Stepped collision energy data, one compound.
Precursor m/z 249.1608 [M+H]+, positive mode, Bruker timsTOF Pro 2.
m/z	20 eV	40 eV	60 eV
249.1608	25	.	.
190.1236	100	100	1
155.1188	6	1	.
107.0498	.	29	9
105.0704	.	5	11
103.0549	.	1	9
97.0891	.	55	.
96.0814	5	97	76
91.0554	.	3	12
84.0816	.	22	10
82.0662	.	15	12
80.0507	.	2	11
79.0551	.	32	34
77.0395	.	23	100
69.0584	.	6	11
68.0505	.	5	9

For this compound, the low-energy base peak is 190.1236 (C12H16NO+) and the high-energy base peak is 77.0395 (C6H5+).
fragments: 190.1236 C12H16NO+; 107.0498 C7H7O+; 105.0704 C8H9+; 97.0891 C6H11N+; 96.0814 C6H10N+; 91.0554 C7H7+; 84.0816 C5H10N+; 82.0662 C5H8N+
formula: C14H20N2O2
smiles: CNC(=O)CN1CCCC1COc1ccccc1
